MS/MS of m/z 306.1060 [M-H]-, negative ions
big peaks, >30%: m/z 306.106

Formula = C15H15F2N3O2
Instrument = Orbitrap ID-X
Collision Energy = NCE 20
